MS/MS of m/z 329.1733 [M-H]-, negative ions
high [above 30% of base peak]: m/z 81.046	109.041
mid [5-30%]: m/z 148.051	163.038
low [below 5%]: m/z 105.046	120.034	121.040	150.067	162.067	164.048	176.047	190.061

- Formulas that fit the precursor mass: C16H22N6O2 (+0.5 ppm), C11H25F3N6S (-2.3 ppm), C13H28F2N2O3S (+5.2 ppm), C10H27ClN6O4 (+7.1 ppm); 35 CHNOPSFCl formulas within 10 ppm
- Molecular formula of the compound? C16H22N6O2
- Which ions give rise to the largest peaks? 148.051 C7H6N3O-; 109.041 C5H5N2O-; 81.046 C4H5N2-
- What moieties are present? amide, tertiary amine, piperazine, imidazole, pyrimidine
- What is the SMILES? CCN1CCN(C(=O)c2cc(C)nc(O)n2)CC1c1nccn1C
- Instrument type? Bruker timsTOF Pro 2
- CE: 60 eV
- Collision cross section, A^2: 180.2
